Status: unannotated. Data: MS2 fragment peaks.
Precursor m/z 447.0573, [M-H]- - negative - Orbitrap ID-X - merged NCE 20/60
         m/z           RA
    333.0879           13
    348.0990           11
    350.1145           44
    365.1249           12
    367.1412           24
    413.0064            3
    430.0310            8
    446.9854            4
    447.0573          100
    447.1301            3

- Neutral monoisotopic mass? 448.0663
- Determine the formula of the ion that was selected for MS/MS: C20H15N8Se-
- Dominant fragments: 430.0310 C20H12N7Se-; 413.0064 C20H9N6Se-
- Note: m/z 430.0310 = C20H12N7Se-
- What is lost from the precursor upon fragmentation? H3N (ammonia) to 430.0310
- Which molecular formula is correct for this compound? C20H16N8Se
- What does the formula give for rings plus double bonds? 17
- Substructure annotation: benzene ring, imidazole
- Structure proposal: N=C(N)c1ccc2nc(-c3ccc(-c4nc5ccc(C(=N)N)cc5[nH]4)[se]3)[nH]c2c1
